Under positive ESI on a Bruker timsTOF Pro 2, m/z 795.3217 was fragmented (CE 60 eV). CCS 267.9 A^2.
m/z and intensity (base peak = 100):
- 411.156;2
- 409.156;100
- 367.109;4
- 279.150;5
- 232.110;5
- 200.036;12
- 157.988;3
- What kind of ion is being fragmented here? [2M+Na]+
- State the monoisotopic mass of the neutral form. 386.1664
- Annotation, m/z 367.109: C18H20N2NaO3S+
- Which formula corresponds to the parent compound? C21H26N2O3S
- Groups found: sulfone, urea, benzene ring
- Deduced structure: CC(C)S(=O)(=O)CCNC(=O)N1Cc2ccccc2C(c2ccccc2)C1
- Common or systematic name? 4-phenyl-N-[2-(propane-2-sulfonyl)ethyl]-1,2,3,4-tetrahydroisoquinoline-2-carboxamide
